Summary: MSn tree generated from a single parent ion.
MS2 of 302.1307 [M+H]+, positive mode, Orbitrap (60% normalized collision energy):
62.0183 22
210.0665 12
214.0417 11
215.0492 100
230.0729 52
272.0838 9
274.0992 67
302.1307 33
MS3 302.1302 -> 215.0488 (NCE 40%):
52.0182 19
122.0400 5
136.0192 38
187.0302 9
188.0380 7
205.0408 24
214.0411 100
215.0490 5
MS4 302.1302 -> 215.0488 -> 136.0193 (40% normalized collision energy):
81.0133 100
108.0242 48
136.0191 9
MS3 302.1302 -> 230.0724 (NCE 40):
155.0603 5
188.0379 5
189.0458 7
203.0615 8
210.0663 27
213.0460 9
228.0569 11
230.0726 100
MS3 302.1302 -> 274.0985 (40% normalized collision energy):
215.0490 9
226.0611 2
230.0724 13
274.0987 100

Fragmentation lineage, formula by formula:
C16H17FN3O2+ -(C4H8O)-> C12H9FN3O+
C16H17FN3O2+ -(C2H4)-> C14H13FN3O2+
1. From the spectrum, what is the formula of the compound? C16H16FN3O2
2. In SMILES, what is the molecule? CCn1cc(C#N)c(=O)c2cc(F)c(N3CCOCC3)cc21
